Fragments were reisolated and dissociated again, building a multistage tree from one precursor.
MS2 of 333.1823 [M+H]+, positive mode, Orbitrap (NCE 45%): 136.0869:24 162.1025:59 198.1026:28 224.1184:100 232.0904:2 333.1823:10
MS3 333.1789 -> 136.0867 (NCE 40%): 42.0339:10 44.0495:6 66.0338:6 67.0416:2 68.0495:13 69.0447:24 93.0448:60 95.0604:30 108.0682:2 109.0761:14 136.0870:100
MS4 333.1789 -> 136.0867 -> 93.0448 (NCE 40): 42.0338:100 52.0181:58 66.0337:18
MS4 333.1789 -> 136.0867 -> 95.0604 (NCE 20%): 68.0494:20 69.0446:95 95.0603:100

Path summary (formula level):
C19H21N6+ -(C12H11N3)-> C7H10N3+ -(C2H5N)-> C5H5N2+
C19H21N6+ -(C12H11N3)-> C7H10N3+ -(C2H3N)-> C5H7N2+
Question: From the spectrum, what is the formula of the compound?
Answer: C19H20N6
Question: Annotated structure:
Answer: Cc1nccc(N2CCN(c3cc(-c4ccccc4)ncn3)CC2)n1
